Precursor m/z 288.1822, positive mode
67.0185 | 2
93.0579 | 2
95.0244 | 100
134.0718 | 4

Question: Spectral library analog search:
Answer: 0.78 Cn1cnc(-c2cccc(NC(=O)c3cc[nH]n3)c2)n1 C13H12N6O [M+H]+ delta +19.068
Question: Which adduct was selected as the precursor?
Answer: [M+H]+
Question: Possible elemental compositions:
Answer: C15H21N5O (+1.1 ppm), C13H26N3O2P (-4.7 ppm), C14H25NO5 (+5.7 ppm); 9 CHNOPSFCl formulas within 10 ppm
Question: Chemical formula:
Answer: C15H21N5O
Question: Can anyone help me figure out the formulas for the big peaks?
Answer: 134.0718 C7H8N3+; 95.0244 C4H3N2O+
Question: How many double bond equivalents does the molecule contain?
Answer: 8
Question: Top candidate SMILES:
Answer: N(C)(C(=O)c1ccnn1C(C)C)c1cccnc1N(C)C
Question: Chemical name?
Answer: N-[2-(dimethylamino)pyridin-3-yl]-N-methyl-1-(propan-2-yl)-1H-pyrazole-5-carboxamide
Question: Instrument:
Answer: Bruker timsTOF Pro 2
Question: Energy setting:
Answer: 60 eV
Question: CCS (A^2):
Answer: 169.4
